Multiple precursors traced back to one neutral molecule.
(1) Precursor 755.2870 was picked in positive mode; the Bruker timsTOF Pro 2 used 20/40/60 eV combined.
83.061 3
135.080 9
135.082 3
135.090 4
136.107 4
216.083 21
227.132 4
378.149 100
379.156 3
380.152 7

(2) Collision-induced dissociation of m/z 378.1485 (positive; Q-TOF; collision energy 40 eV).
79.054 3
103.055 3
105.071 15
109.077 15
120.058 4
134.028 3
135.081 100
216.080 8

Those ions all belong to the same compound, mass 377.1399 from 755.2870 as [2M+H]+; 377.1412 from 378.1485 as [M+H]+.
Which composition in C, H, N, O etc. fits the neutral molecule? C18H23N3O4S. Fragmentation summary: from the [M+H]+ precursor, 216.080 C8H14N3O2S+, 135.081 C9H11O+, 109.077 C6H9N2+, 105.071 C8H9+. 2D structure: COc1cccc(C(C)C(=O)N2CCS(=O)(=O)CC2c2cnn(C)c2)c1. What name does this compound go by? 4-[2-(3-methoxyphenyl)propanoyl]-3-(1-methyl-1H-pyrazol-4-yl)-1lambda6-thiomorpholine-1,1-dione.
